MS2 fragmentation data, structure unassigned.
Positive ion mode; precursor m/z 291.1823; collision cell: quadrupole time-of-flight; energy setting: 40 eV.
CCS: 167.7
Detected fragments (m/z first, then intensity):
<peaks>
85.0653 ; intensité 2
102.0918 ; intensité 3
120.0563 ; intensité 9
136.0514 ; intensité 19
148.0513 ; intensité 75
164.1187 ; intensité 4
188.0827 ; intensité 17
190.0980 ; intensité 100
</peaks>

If [M+H]+ is correct, the neutral compound is 291.1823 - 1.0073 = 290.1750 Da.
The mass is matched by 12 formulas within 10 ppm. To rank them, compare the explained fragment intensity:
C15H22N4O2 +2.6 ppm, 100%
C13H27N2O3P -3.1 ppm, 100%
C14H27ClN2O2 -3.7 ppm, 100%
C8H22N10S +0.2 ppm, 94%
C10H23ClN8 +5.5 ppm, 94%
Result: C15H22N4O2 (+2.6 ppm, RDBE 7). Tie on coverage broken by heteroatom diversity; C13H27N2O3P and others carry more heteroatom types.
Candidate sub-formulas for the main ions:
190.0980 C10H12N3O+, loss of C5H11NO
188.0827 C10H10N3O+, loss of C5H13NO
164.1187 C9H14N3+, loss of C6H9NO2
148.0513 C7H6N3O+, loss of C8H17NO
136.0514 C6H6N3O+, loss of C9H17NO
120.0563 C6H6N3+, loss of C9H17NO2
102.0918 C5H12NO+, loss of C10H11N3O
Substructure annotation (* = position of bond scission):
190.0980 *C(=O)Nc1cccnc1N1CCCC1
188.0827 *C(=O)Nc1cccnc1N1CCCC1
164.1187 *Nc1cccnc1N1CCCC1
102.0918 *N1CCCC1CO
We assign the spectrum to (2R)-2-(hydroxymethyl)-N-[2-(pyrrolidin-1-yl)pyridin-3-yl]pyrrolidine-1-carboxamide, formula C15H22N4O2, SMILES C1(CO)CCCN1C(=O)Nc1cccnc1N1CCCC1.
